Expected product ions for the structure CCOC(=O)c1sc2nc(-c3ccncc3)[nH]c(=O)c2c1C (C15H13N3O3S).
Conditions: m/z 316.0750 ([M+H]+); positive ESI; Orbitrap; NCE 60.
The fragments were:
288.044 (100.0) C13H10N3O3S+
105.045 (48.6)
244.054 (43.8) C12H10N3OS+
184.006 (10.5)
140.016 (7.8)
242.038 (6.6) C12H8N3OS+
121.039 (4.7)
160.039 (4.5)
101.017 (3.7)
251.045 (3.1)
